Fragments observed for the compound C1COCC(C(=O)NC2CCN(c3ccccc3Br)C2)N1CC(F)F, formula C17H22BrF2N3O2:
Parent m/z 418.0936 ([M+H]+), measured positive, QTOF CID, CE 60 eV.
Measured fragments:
92.0311:51[C3H4F2N+] 94.0469:147[C3H6F2N+] 120.0626:219[C5H8F2N+] 122.0785:270[C5H10F2N+] 145.0888:47[C10H11N+] 150.0734:999[C6H10F2NO+] 224.0040:84
